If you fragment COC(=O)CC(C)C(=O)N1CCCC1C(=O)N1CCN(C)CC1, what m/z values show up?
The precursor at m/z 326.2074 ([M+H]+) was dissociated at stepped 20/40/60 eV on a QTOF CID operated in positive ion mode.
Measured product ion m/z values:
- over 30%: 70.065, 129.055, 198.113, 226.108, 326.208
- 5 to 30%: 101.060, 138.092, 294.181
